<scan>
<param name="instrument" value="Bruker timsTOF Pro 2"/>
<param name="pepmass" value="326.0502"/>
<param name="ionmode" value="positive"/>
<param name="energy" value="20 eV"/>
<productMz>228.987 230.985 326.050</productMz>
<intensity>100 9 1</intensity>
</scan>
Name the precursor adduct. [M+H]+. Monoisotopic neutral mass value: 325.0426. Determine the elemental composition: C13H16BrN3O2. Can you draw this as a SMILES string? COc1cc(Br)c(CNCc2cc[nH]n2)cc1OC.
